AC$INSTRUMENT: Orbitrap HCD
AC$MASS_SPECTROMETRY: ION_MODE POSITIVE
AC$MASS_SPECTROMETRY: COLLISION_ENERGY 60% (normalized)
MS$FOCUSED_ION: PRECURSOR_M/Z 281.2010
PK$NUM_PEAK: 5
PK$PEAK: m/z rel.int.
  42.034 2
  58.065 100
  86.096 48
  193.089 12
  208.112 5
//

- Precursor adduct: [M+H]+
- State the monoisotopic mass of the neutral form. 280.1939
- From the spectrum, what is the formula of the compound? C19H24N2
- Which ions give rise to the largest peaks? 208.112 C15H14N+, 193.089 C14H11N+, 86.096 C5H12N+, 58.065 C3H8N+
- Class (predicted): Organoheterocyclic compounds > Benzazepines > Dibenzazepines
- What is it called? imipramine
- Predicted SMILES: CN(C)CCCN1c2ccccc2CCc2ccccc21
